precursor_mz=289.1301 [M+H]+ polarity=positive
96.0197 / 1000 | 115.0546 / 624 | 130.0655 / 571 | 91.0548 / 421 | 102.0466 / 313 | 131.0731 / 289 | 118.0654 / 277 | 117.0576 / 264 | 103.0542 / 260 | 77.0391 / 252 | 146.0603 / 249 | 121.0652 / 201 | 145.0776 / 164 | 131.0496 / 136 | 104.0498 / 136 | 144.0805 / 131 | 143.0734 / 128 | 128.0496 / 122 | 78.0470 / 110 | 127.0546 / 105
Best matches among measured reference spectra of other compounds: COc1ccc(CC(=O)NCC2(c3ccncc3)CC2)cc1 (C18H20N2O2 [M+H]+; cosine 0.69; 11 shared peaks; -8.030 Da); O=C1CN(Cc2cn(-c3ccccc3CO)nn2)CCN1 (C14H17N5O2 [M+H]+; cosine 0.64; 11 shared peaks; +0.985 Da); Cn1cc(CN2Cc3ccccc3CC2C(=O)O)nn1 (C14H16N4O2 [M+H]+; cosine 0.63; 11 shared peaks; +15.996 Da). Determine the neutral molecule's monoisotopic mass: 288.1222. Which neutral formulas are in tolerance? C14H16N4O3 (+2.0 ppm), C11H22F2O4S (+7.4 ppm), C14H16F4N2 (-7.4 ppm); 29 CHNOPSFCl formulas within 10 ppm. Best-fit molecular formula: C14H16N4O3. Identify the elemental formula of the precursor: C14H17N4O3+. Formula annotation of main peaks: 131.0731 C9H9N+; 130.0655 C9H8N+; 118.0654 C8H8N+; 117.0576 C8H7N+; 115.0546 C9H7+; 102.0466 C8H6+; 96.0197 C3H2N3O+; 91.0548 C7H7+. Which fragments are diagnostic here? 91.0548 = benzyl/tropylium; 77.0391 = phenyl. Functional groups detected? amide; methoxy; benzene ring; morpholine. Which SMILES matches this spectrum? c1(C(=O)N2CCOC(c3cccc(OC)c3)C2)c[nH]nn1. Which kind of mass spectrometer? Bruker timsTOF Pro 2. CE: 60 eV. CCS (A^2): 243.8.
